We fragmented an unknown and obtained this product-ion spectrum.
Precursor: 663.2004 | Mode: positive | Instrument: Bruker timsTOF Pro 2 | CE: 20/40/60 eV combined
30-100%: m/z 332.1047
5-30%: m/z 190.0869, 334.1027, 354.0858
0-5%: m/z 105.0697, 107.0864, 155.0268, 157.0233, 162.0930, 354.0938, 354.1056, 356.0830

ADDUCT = [2M+H]+
FORMULA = C18H18ClNO3
SMILES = COc1cccc(CN2C(=O)C3C4C=CC(CC4)C3C2=O)c1Cl
NAME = 4-[(2-chloro-3-methoxyphenyl)methyl]-4-azatricyclo[5.2.2.0,2,6]undec-8-ene-3,5-dione
